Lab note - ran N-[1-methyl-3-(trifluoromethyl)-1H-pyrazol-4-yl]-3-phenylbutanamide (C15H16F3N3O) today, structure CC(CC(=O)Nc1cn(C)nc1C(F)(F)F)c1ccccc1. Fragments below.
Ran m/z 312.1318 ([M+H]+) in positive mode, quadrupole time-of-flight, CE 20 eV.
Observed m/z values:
# > 30 %
105.070 292.126
# 5–30 %
188.063 252.114 312.133
# ≤ 5 %
166.059 214.079
